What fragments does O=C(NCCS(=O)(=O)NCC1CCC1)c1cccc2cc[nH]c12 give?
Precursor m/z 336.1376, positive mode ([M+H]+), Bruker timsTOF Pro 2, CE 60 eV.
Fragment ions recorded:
116.0502 100 [C8H6N+] / 144.0453 20 [C9H6NO+] / 89.0391 14 / 143.0610 12 [C9H7N2+]
CCS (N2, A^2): 182.5
